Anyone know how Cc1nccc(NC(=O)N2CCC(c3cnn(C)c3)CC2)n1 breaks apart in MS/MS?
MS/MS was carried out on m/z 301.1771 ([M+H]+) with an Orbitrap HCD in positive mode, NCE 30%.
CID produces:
Major, >30%	136.0504 [C6H6N3O+] / 166.1338 [C9H16N3+]
Moderate, 5-30%	84.0805 [C5H10N+] / 111.0550 [C5H7N2O+] / 149.1072 [C9H13N2+] / 164.0819 [C8H10N3O+] / 192.1132 [C10H14N3O+]
Minor, <5%	135.0913 [C8H11N2+] / 244.1448
